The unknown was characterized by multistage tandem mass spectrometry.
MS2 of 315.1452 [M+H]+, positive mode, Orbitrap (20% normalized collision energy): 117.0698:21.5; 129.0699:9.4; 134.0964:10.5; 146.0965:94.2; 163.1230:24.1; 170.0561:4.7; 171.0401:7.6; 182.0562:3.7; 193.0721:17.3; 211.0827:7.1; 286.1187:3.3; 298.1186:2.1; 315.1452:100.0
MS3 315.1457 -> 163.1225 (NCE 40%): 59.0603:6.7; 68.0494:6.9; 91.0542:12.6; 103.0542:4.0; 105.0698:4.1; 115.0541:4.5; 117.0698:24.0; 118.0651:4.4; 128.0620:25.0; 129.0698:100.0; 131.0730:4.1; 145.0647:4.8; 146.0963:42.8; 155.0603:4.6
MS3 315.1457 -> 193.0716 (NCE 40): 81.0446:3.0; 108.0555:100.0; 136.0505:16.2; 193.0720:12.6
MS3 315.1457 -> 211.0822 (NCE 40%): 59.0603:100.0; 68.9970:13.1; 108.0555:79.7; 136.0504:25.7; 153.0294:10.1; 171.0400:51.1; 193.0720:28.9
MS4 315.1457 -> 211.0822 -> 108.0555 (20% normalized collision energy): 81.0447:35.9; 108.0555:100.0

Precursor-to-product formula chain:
C16H19N4O3+ -(C6H4N2O3)-> C10H15N2+
C16H19N4O3+ -(C8H10O)-> C8H9N4O2+
C16H19N4O3+ -(C8H8)-> C8H11N4O3+
formula: C16H18N4O3
smiles: Cn1c(=O)[nH]cc(C(=O)N2CC(N)C(c3ccccc3)C2)c1=O
